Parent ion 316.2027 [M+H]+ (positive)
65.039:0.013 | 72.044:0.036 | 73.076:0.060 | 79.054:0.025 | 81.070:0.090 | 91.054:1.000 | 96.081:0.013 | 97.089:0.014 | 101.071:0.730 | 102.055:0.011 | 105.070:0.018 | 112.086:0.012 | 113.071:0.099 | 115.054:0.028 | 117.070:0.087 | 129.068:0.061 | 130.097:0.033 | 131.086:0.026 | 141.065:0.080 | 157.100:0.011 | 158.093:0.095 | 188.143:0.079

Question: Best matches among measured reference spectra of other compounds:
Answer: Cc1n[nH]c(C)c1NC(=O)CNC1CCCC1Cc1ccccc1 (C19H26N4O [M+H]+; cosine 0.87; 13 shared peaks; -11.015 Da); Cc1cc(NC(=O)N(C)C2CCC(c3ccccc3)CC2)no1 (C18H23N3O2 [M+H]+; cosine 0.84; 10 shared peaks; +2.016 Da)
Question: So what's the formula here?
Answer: C18H25N3O2
Question: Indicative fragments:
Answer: 91.054 = benzyl/tropylium
Question: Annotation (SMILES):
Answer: O=C1CN(C(=O)CNC2CCCC2Cc2ccccc2)CCN1
Question: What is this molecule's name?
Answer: 4-{2-[(2-benzylcyclopentyl)amino]acetyl}piperazin-2-one
Question: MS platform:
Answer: Bruker timsTOF Pro 2
Question: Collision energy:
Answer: 40 eV
Question: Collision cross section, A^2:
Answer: 177.3
